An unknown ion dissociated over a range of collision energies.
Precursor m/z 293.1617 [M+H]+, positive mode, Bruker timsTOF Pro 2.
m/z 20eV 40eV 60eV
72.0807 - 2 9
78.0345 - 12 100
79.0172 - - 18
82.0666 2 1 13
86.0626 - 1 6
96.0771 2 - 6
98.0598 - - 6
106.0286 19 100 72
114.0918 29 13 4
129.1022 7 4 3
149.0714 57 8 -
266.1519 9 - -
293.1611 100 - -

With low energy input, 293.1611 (C14H21N4O3+) is the prominent product ion; with high energy input, 78.0345 (C5H4N+) is.
Major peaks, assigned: 149.0714 C8H9N2O+; 114.0918 C6H12NO+; 106.0286 C6H4NO+; 82.0666 C5H8N+; 79.0172 C5H3O+; 78.0345 C5H4N+
Molecular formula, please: C14H20N4O3
Propose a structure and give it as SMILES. CN1CCOC(CN(CC(N)=O)Cc2ccc(C#N)o2)C1
